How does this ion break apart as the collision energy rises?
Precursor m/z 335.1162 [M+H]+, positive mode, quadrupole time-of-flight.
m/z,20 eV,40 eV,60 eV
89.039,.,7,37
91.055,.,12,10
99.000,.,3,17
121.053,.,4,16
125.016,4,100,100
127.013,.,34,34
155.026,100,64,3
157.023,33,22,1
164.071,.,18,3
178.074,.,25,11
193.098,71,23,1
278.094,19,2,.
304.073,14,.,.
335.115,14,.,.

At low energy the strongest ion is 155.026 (C8H8ClO+), but at high energy 125.016 (C7H6Cl+) outgrows it.
Fragments: 304.073 C16H15ClNO3+; 278.094 C15H17ClNO2+; 193.098 C10H13N2O2+; 178.074 C9H10N2O2+; 164.071 C9H10NO2+; 155.026 C8H8ClO+; 125.016 C7H6Cl+; 99.000 C5H4Cl+
Formula: C17H19ClN2O3
Smiles: CNC(=O)c1ccc(OC)c(NCc2cc(Cl)ccc2OC)c1
Name: 3-{[(5-chloro-2-methoxyphenyl)methyl]amino}-4-methoxy-N-methylbenzamide
